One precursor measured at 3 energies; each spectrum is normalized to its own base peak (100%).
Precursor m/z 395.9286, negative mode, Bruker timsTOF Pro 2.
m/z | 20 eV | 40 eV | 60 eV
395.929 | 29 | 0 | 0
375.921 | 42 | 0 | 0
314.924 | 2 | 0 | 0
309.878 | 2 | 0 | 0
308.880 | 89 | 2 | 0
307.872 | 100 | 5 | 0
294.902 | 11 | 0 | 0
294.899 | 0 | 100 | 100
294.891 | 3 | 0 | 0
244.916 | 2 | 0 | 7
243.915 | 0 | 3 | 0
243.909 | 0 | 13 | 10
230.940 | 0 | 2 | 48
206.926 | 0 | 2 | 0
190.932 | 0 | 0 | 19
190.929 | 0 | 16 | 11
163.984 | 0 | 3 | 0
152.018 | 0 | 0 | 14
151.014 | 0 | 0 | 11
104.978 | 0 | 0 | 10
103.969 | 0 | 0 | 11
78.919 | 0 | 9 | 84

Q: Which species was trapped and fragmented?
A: [M-H]-
Q: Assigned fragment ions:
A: 375.921 C11H8BrFN3O2S2-; 78.919 Br-
Q: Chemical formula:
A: C11H10BrF2N3O2S2
Q: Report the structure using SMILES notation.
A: Fc1cc(S(=O)(=O)Nc2nnc(C(C)C)s2)c(F)cc1Br
